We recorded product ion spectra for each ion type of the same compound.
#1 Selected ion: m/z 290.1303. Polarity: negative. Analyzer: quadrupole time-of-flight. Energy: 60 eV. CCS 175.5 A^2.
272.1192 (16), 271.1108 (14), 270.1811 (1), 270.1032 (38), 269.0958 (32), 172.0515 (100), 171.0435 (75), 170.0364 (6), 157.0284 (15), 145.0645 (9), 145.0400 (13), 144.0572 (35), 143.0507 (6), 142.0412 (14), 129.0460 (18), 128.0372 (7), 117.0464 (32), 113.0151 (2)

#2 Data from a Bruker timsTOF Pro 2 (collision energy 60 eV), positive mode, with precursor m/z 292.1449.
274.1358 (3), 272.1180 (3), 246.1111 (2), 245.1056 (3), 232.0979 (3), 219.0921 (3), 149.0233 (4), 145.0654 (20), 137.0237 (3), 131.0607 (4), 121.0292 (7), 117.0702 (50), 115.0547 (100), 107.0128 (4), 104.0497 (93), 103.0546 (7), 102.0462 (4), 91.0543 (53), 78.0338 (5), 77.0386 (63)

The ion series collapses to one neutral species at 291.1376 from 290.1303 as [M-H]-, 291.1376 from 292.1449 as [M+H]+.
FORMULA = C18H17N3O
FRAGMENTS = from the [M-H]- precursor, 272.1192 C18H14N3-, 172.0515 C9H6N3O-, 144.0572 C8H6N3-, 129.0460 C8H5N2-, 117.0464 C7H5N2-
SMILES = Cc1ccc(NC(=O)c2ccc3c(c2)CCC3)c2[nH]ncc12
